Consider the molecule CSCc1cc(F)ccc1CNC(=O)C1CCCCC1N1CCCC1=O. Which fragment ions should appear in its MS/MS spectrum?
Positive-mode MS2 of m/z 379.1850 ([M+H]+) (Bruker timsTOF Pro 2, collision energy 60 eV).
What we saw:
77.039 5
79.055 33
81.070 100
86.061 17
109.065 99
123.061 15
